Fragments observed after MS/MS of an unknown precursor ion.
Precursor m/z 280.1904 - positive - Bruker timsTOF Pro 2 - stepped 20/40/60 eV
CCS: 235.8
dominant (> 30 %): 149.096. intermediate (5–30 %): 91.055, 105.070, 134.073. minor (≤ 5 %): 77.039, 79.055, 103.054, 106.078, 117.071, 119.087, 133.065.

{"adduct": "[M+H]+", "formula": "C16H25NO3", "groups": "alcohol, methoxy, secondary amine, benzene ring", "smiles": "COc1c(C)cc(CNCC2(O)CCOCC2)cc1C"}
